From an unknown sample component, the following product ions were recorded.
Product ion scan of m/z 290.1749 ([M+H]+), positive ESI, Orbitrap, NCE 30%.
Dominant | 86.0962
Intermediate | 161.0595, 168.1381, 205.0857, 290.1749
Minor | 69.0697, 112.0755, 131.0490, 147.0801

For [M+H]+ the neutral molecule weighs 290.1749 - 1.0073 = 289.1676.
9 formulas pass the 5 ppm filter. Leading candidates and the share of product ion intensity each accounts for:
C17H23NO3 -0.6 ppm, 100%
C12H24ClN5O +2.4 ppm, 86%
C10H23N7OS -3.0 ppm, 86%
C11H24N5O2P +3.0 ppm, 86%
Top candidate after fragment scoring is C17H23NO3 at -0.6 ppm with RDBE 7.
Taking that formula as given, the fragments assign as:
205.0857 C12H13O3+, loss of piperidine (C5H11N)
168.1381 C10H18NO+, loss of C7H6O2
161.0595 C10H9O2+, loss of C7H15NO
112.0755 C6H10NO+, loss of C11H14O2
86.0962 C5H12N+, loss of C12H12O3
Which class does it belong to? Organoheterocyclic compounds / Benzodioxoles
The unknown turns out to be Tetrahydropiperine; its formula is C17H23NO3 and its SMILES is O=C(CCCCc1ccc2c(c1)OCO2)N1CCCCC1.
